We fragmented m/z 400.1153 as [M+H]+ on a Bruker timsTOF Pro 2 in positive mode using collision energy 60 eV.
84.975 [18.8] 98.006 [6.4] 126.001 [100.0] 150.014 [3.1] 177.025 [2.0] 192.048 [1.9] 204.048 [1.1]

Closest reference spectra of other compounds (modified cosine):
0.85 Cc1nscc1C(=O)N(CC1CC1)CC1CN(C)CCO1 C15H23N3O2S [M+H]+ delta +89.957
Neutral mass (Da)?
399.1075
What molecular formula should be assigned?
C20H21N3O2S2
What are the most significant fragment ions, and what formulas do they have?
126.001 C5H4NOS+; 98.006 C4H4NS+
Structure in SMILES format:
N1(C(=O)c2csnc2C)CCC(c2nc(-c3ccccc3OC)cs2)CC1
Name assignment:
4-[4-(2-methoxyphenyl)-1,3-thiazol-2-yl]-1-(3-methyl-1,2-thiazole-4-carbonyl)piperidine
